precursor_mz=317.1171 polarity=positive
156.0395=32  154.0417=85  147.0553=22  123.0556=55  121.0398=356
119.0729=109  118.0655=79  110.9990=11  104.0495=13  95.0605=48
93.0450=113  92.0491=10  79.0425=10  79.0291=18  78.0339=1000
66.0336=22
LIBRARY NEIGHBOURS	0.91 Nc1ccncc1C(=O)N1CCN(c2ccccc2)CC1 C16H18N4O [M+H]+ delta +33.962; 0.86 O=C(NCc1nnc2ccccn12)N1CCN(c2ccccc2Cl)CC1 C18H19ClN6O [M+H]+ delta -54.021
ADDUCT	[M+H]+
NEUTRAL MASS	316.1091
FORMULA	C16H17ClN4O
GROUPS	amide; aniline nitrogen; benzene ring; pyridine; piperazine; aryl chloride
SMILES	Nc1ccncc1C(=O)N1CCN(c2cccc(Cl)c2)CC1
NAME	3-[4-(3-chlorophenyl)piperazine-1-carbonyl]pyridin-4-amine
INSTRUMENT	Bruker timsTOF Pro 2
COLLISION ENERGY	60 eV
CCS	177.0
